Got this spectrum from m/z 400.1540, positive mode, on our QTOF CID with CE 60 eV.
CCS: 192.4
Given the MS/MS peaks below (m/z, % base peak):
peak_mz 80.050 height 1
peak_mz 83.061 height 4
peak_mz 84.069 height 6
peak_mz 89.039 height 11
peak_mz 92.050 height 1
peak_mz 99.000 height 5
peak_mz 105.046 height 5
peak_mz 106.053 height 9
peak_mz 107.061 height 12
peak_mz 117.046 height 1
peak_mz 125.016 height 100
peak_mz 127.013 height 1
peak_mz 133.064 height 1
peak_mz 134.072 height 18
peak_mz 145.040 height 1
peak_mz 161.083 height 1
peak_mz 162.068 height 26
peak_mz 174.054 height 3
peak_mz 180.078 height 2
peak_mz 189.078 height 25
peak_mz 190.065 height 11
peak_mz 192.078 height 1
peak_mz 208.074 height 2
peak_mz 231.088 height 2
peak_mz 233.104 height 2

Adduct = [M+H]+
Neutral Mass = 399.1462
Formula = C20H22ClN5O2
Groups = amide, tertiary amine, benzene ring, pyridine, piperazine, pyrazole, aryl chloride
Smiles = Cc1cc(C(=O)N2CCN(Cc3cccc(Cl)c3)CC2)c2c(=O)[nH]n(C)c2n1
